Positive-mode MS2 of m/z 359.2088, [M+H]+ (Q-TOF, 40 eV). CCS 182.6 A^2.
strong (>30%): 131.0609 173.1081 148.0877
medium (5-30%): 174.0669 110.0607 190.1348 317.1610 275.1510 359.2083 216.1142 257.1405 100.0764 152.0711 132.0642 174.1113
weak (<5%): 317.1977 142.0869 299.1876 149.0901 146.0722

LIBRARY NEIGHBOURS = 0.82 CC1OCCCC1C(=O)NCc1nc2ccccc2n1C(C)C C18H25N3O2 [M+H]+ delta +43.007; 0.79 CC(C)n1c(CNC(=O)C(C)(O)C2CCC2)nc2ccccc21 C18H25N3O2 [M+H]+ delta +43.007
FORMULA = C19H26N4O3
FRAGMENTS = 174.0669 C9H8N3O+, 173.1081 C11H13N2+, 148.0877 C8H10N3+, 131.0609 C8H7N2+, 110.0607 C6H8NO+
SMILES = CC(=O)N1CCCC(O)(C(=O)NCc2nc3ccccc3n2C(C)C)C1
NAME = 1-acetyl-3-hydroxy-N-{[1-(propan-2-yl)-1H-1,3-benzodiazol-2-yl]methyl}piperidine-3-carboxamide
